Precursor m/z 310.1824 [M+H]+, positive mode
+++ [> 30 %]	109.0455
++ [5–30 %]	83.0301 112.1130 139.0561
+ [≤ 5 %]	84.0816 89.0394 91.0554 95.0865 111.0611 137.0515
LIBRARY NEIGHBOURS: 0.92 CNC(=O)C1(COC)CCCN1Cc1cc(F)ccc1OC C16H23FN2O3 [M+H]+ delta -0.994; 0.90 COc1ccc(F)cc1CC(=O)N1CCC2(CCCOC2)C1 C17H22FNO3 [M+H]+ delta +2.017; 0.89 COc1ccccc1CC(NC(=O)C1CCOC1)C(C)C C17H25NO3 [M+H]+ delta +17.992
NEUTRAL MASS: 309.1740
CANDIDATE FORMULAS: C14H25F2NO4 (-0.1 ppm), C12H28ClN5S (-0.9 ppm), C17H24FNO3 (+3.6 ppm), C11H25FN5O2P (+6.9 ppm), C12H27N3O4S (+9.4 ppm); 18 CHNOPSFCl formulas within 10 ppm
FORMULA: C17H24FNO3
GROUPS: amide, methoxy, benzene ring, aryl fluoride
SMILES: COCC1CCCCN(C(=O)Cc2cc(F)ccc2OC)C1
NAME: 2-(5-fluoro-2-methoxyphenyl)-1-[3-(methoxymethyl)azepan-1-yl]ethan-1-one
INSTRUMENT: Bruker timsTOF Pro 2
COLLISION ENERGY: 60 eV
CCS: 168.2
